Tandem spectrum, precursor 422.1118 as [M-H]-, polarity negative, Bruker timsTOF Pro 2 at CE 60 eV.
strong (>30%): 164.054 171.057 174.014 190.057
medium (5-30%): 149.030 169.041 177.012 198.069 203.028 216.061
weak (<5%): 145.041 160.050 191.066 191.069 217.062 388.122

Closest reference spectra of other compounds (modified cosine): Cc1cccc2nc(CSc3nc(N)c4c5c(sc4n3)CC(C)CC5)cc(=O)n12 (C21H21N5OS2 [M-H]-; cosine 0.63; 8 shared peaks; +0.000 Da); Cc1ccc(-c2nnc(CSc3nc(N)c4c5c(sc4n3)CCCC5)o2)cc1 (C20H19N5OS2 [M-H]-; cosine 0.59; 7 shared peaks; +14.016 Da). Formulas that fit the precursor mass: C21H21N5OS2 (+0.8 ppm), C17H27ClFN3O2S2 (-6.3 ppm), C24H17N5OS (+8.7 ppm), C15H26N3O7PS (-9.1 ppm); 203 CHNOPSFCl formulas within 10 ppm. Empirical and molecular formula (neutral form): C21H21N5OS2. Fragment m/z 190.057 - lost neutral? C11H10N3OS. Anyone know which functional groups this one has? thioether; benzene ring; thiophene; pyrimidine. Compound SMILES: CC1CCc2c(sc3nc(SC(C)c4nc5ccccc5c(=O)[nH]4)nc(N)c23)C1.
